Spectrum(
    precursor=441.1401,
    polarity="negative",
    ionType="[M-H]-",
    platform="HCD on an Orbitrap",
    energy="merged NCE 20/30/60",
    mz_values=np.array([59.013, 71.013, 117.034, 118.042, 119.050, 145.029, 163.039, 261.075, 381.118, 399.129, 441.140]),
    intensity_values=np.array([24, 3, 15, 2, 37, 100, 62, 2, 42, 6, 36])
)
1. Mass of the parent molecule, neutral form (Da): 442.1475
2. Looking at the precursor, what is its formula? C20H25O11-
3. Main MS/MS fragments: 381.118 C18H21O9-, 163.039 C9H7O3-, 145.029 C9H5O2-
4. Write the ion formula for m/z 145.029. C9H5O2-
5. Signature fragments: 163.039 = coumarate, 59.013 = acetate or sugar cross-ring ion
6. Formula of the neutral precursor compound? C20H26O11
7. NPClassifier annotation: Shikimates and Phenylpropanoids; Phenylpropanoids (C6-C3); Cinnamic acids and derivatives
8. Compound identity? Regaloside B
9. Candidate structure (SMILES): C(COC(C)=O)(COC(=O)C=Cc1ccc(O)cc1)OC1OC(CO)C(O)C(O)C1O
